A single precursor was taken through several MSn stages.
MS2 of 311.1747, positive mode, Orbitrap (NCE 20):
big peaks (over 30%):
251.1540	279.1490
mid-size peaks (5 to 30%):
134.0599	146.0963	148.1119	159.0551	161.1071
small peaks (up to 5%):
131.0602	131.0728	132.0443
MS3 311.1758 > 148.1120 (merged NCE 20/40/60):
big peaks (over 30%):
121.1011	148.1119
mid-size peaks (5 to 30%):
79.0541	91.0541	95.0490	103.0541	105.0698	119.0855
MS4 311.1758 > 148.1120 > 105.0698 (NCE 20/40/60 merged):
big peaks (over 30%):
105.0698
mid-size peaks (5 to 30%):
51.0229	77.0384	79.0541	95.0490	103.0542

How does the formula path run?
C19H23N2O2+ -(C9H9NO2)-> C10H14N+ -(C2H5N)-> C8H9+
Q: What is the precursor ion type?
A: [M+H]+
Q: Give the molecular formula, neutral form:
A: C19H22N2O2
Q: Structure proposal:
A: c1cc(C=NNC(=O)C(OC)c2ccccc2)c(C)c(C)c1C
Q: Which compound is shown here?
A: 2-methoxy-2-phenyl-N'-(2,3,4-trimethylbenzylidene)acetohydrazide
